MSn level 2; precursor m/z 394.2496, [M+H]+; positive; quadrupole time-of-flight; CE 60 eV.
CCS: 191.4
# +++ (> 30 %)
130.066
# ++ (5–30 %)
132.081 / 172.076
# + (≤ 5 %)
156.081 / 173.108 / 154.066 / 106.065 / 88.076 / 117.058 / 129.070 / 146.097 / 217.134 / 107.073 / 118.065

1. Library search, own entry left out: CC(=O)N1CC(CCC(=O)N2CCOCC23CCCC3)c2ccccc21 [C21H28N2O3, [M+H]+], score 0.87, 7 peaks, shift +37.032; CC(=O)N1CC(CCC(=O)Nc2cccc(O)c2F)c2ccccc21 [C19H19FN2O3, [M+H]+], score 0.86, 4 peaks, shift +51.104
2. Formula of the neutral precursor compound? C24H31N3O2
3. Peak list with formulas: 173.108 C11H13N2+; 172.076 C11H10NO+; 156.081 C11H10N+; 132.081 C9H10N+; 130.066 C9H8N+
4. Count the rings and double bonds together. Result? 11
5. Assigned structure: C1(CCC(=O)NCCN(CC)c2cccc(C)c2)CN(C(C)=O)c2ccccc21
6. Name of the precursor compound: 3-(1-acetyl-2,3-dihydro-1H-indol-3-yl)-N-{2-[ethyl(3-methylphenyl)amino]ethyl}propanamide
